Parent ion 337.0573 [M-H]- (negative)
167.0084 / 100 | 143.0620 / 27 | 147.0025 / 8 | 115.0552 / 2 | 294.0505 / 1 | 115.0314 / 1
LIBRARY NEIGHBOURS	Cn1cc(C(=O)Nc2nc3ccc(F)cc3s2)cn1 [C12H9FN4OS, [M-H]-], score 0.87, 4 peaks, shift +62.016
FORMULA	C17H11FN4OS
FRAGMENTS	167.0084 C7H4FN2S-; 147.0025 C7H3N2S-; 143.0620 C9H7N2-
GROUPS	amide; benzene ring; pyrazole; thiazole; aryl fluoride
SMILES	O=C(Nc1nc2ccc(F)cc2s1)c1c[nH]nc1-c1ccccc1
INSTRUMENT	Bruker timsTOF Pro 2
COLLISION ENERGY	40 eV
CCS	178.8
